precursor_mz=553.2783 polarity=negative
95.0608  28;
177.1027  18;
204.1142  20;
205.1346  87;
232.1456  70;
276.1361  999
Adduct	[2M-H]-
Neutral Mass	277.1426
Formula	C14H19N3O3
Fragments	276.1361 C14H18N3O3-, 232.1456 C13H18N3O-, 205.1346 C12H17N2O-
Smiles	CCn1cc(C(=O)N2CCC3(CC2)CC3C(=O)O)cn1
Instrument	Bruker timsTOF Pro 2
Collision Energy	stepped 20/40/60 eV
Ccs	226.0
